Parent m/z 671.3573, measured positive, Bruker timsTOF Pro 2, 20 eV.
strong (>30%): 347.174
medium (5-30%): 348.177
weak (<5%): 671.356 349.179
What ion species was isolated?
[2M+Na]+
Proposed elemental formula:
C20H24N2O2
Product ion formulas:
347.174 C20H24N2NaO2+
